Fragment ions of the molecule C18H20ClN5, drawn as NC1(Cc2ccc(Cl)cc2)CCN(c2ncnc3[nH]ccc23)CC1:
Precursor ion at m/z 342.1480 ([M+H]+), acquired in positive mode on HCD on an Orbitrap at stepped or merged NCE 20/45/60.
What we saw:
m/z = 118.0398 | intensity = 6 | ann = C6H4N3+
m/z = 125.0150 | intensity = 4 | ann = C7H6Cl+
m/z = 135.0664 | intensity = 3 | ann = C6H7N4+
m/z = 136.0504 | intensity = 2
m/z = 147.0663 | intensity = 100 | ann = C7H7N4+
m/z = 148.0741 | intensity = 4 | ann = C7H8N4+
m/z = 149.0821 | intensity = 2 | ann = C7H9N4+
m/z = 201.1135 | intensity = 14 | ann = C11H13N4+
m/z = 325.1216 | intensity = 27 | ann = C18H18ClN4+
m/z = 342.1479 | intensity = 26 | ann = C18H21ClN5+
